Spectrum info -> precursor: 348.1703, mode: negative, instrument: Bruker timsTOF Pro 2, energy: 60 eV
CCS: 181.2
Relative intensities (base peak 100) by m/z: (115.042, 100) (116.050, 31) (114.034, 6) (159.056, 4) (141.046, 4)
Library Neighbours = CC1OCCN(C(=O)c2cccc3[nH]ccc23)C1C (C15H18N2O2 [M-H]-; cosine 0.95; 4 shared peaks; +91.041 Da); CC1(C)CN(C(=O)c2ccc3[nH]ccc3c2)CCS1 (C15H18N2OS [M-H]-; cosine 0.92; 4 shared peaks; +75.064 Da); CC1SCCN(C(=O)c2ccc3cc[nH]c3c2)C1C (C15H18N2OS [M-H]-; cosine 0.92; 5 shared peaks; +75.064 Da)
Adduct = [M-H]-
Neutral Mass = 349.1790
Candidate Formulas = C14H28N3O5P (+2.6 ppm), C17H19N9 (+3.5 ppm), C9H20F5N9 (+4.0 ppm), C13H24FN5O5 (+4.1 ppm), C21H23N3O2 (-4.2 ppm); 37 CHNOPSFCl formulas within 10 ppm
Formula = C21H23N3O2
Precursor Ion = C21H22N3O2-
Smiles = O=C(NCc1ccccc1CN1CCC(O)C1)c1cccc2[nH]ccc12
Name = N-({2-[(3-hydroxypyrrolidin-1-yl)methyl]phenyl}methyl)-1H-indole-4-carboxamide
